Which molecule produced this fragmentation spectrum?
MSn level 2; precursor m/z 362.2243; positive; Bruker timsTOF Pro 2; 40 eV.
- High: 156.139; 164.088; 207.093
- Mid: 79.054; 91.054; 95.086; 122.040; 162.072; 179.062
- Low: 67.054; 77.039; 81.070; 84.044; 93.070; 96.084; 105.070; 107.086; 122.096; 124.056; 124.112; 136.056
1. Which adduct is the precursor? [M+H]+
2. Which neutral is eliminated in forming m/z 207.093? C9H17NO
3. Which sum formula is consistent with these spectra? C20H28FN3O2
4. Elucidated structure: COCC1(C2CCC2)CN(C(=O)NC2CCN(c3ccc(F)cc3)C2)C1
